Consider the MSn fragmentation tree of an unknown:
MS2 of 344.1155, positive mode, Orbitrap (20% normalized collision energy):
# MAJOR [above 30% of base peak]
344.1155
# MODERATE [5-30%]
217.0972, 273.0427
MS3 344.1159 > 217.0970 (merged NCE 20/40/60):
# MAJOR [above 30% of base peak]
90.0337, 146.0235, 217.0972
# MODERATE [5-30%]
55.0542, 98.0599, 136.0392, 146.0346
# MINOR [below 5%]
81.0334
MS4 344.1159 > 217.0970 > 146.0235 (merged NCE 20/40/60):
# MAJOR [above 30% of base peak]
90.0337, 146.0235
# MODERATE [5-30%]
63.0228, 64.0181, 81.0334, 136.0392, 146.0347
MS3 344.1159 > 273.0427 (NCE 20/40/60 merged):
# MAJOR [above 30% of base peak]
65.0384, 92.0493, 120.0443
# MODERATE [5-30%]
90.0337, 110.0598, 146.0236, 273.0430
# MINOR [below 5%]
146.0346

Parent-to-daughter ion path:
C18H19ClN3O2+ -(C6H6ClN)-> C12H13N2O2+ -(C4H9N)-> C8H4NO2+
C18H19ClN3O2+ -(C4H9N)-> C14H10ClN2O2+
{"adduct": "[M+H]+", "formula": "C18H18ClN3O2", "smiles": "C1CCCN1C(=O)c1ccc(NC(=O)Nc2cccc(Cl)c2)cc1"}
